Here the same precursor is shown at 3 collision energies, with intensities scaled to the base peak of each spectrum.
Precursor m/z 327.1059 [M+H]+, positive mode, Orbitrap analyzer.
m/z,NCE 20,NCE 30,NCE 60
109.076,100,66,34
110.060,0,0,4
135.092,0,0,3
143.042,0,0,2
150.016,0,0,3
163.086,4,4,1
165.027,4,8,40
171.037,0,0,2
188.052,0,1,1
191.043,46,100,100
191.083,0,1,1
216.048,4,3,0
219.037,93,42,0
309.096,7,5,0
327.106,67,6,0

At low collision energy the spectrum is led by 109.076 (C6H9N2+); at high energy, 191.043 (C7H6F3N2O+) takes over.
Question: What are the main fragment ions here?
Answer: 219.037 C8H6F3N2O2+, 191.043 C7H6F3N2O+, 165.027 C5H4F3N2O+, 109.076 C6H9N2+
Question: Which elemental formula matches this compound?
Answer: C14H13F3N4O2
Question: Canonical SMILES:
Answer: n1(C(C)C(=O)Nc2ccc(C)cn2)nc(C(F)(F)F)ccc1=O
